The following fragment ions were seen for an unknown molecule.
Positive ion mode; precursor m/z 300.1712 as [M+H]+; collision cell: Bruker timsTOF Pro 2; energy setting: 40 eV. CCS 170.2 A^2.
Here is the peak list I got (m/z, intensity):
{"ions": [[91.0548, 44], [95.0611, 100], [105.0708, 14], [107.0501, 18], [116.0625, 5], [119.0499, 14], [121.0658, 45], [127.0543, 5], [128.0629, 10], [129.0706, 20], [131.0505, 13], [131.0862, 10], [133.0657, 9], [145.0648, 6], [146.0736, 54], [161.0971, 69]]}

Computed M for [M+H]+: 300.1712 - 1.0073 = 299.1639
The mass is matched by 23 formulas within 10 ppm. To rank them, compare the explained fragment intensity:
C17H21N3O2 +1.8 ppm, 100%
C10H18FN9O +7.0 ppm, 99%
C12H22ClN7 +4.7 ppm, 91%
C14H22FN3O3 -2.0 ppm, 90%
C14H25N3O2S -9.4 ppm, 89%
In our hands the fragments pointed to C17H21N3O2: +1.8 ppm, RDBE 9.
Fragments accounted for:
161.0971 C11H13O+, loss of C6H9N3O
146.0736 C8H8N3+, loss of C9H14O2
129.0706 C10H9+, loss of C7H13N3O2
121.0658 C8H9O+, loss of C9H13N3O
119.0499 C8H7O+, loss of C9H15N3O
107.0501 C7H7O+, loss of C10H15N3O
105.0708 C8H9+, loss of C9H13N3O2
95.0611 C5H7N2+, loss of C12H15NO2
91.0548 C7H7+, loss of C10H15N3O2; benzyl/tropylium
So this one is 1-[2-(4-methoxyphenyl)pyrrolidin-1-yl]-2-(4-methyl-1H-pyrazol-1-yl)ethan-1-one, C17H21N3O2, with SMILES COc1ccc(C2CCCN2C(=O)Cn2cc(C)cn2)cc1.
